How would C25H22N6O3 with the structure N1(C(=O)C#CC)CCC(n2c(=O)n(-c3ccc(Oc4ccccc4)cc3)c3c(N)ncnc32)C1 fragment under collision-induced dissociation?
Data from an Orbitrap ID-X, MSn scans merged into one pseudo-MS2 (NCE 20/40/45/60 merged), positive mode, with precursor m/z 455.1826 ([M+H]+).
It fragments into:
strong (>30%): 320.114 [C17H14N5O2+] 136.075 [C8H10NO+] 455.182 [C25H23N6O3+] 67.018 [C4H3O+] 70.065 [C4H8N+] 171.066 144.055 226.072 [C11H8N5O+]
medium (5-30%): 198.077 [C10H8N5+] 227.080 150.041 [C5H4N5O+] 123.030 69.008 69.032 44.013 [CH2NO+] 117.045
